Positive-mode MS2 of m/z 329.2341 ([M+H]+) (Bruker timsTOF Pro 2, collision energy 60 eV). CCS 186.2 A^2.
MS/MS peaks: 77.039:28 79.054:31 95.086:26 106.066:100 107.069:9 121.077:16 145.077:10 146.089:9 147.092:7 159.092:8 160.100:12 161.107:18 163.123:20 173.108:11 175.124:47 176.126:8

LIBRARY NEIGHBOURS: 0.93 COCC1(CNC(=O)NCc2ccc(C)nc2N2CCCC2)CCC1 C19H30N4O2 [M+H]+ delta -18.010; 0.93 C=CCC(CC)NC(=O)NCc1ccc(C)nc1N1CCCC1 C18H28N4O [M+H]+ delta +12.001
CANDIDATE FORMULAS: C19H28N4O (+1.6 ppm), C16H29FN4O2 (-1.9 ppm), C9H26F2N10O (+2.8 ppm), C19H36S2 (+3.0 ppm); 14 CHNOPSFCl formulas within 10 ppm
FORMULA: C19H28N4O
PRECURSOR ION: C19H29N4O+
SMILES: C1CCC2CN(C(=O)NCc3ccc(C)nc3N3CCCC3)CC12
NAME: N-{[6-methyl-2-(pyrrolidin-1-yl)pyridin-3-yl]methyl}-octahydrocyclopenta[c]pyrrole-2-carboxamide
